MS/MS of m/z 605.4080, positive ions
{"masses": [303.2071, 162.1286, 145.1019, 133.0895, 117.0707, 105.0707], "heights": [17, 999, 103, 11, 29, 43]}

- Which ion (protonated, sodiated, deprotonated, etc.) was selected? [2M+H]+
- What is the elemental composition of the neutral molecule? C18H26N2O2
- Name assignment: 1-(4-hydroxycyclohexyl)-3-{[1-(2-methylphenyl)cyclopropyl]methyl}urea
- Candidate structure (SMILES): Cc1ccccc1C1(CNC(=O)NC2CCC(O)CC2)CC1
- Instrument: Bruker timsTOF Pro 2
- Which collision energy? 60 eV
- Collision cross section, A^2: 255.8
